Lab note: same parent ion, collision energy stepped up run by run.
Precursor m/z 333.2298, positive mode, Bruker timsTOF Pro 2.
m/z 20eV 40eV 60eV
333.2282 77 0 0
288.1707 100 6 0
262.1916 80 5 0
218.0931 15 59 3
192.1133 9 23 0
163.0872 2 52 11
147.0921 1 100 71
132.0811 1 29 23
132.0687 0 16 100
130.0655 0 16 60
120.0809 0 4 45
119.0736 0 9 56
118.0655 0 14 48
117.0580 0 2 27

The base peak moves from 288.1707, C16H22N3O2+, at the lowest energy to 132.0687, C8H8N2+, at the highest.
Q: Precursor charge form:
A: [M+H]+
Q: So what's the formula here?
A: C18H28N4O2
Q: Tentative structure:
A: CCNC(=O)NC(=O)CNc1cccc2c1CN(C(C)C(C)C)C2
